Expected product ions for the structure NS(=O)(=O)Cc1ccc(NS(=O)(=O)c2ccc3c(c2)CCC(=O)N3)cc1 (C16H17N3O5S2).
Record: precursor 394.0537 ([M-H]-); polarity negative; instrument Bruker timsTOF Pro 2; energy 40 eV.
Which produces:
5–30 %: m/z 79.9807 / 209.0150 / 210.0220 / 266.1306
> 30 %: m/z 145.0534 / 161.0481 / 313.0643 / 330.0912
Ion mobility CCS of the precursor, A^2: 193.4
